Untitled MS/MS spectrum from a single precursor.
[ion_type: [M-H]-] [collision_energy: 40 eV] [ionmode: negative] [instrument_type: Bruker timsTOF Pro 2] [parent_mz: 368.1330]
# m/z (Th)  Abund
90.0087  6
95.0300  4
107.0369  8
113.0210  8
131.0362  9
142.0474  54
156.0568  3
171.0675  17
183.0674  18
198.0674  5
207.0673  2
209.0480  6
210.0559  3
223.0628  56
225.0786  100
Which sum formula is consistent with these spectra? C19H17F2N5O. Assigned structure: Cc1nc2c(C#N)cnn2c(C)c1CCC(=O)N(C)c1cc(F)ccc1F.
